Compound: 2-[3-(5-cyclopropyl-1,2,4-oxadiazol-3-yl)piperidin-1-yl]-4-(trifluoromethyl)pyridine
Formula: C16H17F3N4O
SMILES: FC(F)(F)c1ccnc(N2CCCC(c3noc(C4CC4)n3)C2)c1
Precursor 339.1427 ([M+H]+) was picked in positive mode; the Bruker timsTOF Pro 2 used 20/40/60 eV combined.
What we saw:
- TALL (above 30% of base peak): 254.091 339.145
- MEDIUM (5-30%): 146.022 175.049 201.065 226.060 229.096 271.117
- SHORT (below 5%): 187.049 227.075
CCS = 175.3
